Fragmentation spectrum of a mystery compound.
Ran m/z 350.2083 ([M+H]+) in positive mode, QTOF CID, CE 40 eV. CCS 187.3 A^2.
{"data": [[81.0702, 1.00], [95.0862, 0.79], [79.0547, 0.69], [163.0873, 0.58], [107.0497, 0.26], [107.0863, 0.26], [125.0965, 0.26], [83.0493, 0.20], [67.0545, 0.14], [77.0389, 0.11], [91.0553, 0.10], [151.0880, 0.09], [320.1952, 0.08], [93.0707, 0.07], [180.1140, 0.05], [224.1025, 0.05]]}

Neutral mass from [M+H]+: 350.2083 - 1.0073 = 349.2010 Da.
Taking C18H27N3O4 from the 29 candidates at 10 ppm (+2.5 ppm error, RDBE 7).
Fragment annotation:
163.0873 C9H11N2O+, loss of C9H17NO3
125.0965 C8H13O+, loss of C10H15N3O3
107.0863 C8H11+, loss of C10H17N3O4
107.0497 C7H7O+, loss of C11H21N3O3
95.0862 C7H11+, loss of C11H17N3O4
83.0493 C5H7O+, loss of C13H21N3O3
81.0702 C6H9+, loss of C12H19N3O4
79.0547 C6H7+, loss of C12H21N3O4
67.0545 C5H7+, loss of C13H21N3O4
Substructures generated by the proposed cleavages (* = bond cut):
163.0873 *CC1CC(c2nc(C)no2)CC1*
125.0965 *C1(C2CC2)CCOCC1
Our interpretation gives 4-cyclopropyl-N-{[(1R,2R,4S)-2-hydroxy-4-(3-methyl-1,2,4-oxadiazol-5-yl)cyclopentyl]methyl}oxane-4-carboxamide (C18H27N3O4): Cc1noc(C2CC(O)C(CNC(=O)C3(C4CC4)CCOCC3)C2)n1
